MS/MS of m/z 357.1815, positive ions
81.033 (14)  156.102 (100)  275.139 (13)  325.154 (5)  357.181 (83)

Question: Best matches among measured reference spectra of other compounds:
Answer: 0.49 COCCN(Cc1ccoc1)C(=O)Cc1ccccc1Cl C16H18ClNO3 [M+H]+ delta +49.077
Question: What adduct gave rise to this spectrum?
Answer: [M+H]+
Question: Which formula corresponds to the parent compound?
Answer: C20H24N2O4
Question: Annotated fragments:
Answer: 275.139 C15H19N2O3+; 156.102 C8H14NO2+; 81.033 C5H5O+
Question: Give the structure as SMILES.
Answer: C1CC(C(=O)OC)CCN1CC(=O)N(Cc1ccco1)c1ccccc1
Question: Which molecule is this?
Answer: methyl 1-({[(furan-2-yl)methyl](phenyl)carbamoyl}methyl)piperidine-4-carboxylate
Question: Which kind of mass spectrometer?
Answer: Bruker timsTOF Pro 2
Question: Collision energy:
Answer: 20 eV
Question: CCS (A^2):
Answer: 189.1
